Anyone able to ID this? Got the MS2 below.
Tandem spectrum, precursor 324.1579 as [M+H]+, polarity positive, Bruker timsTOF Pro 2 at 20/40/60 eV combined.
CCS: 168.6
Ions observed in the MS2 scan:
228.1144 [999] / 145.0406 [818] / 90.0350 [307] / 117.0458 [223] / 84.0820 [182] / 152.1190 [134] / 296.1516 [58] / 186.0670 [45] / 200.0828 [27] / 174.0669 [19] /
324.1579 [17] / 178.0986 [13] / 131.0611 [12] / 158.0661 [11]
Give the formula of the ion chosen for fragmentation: C16H18N7O+
Write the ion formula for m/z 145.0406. C8H5N2O+
Formula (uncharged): C16H17N7O
RDBE: 12
Any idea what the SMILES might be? O=C(c1ccccc1-n1cnnn1)N1CCCC1Cn1cccn1
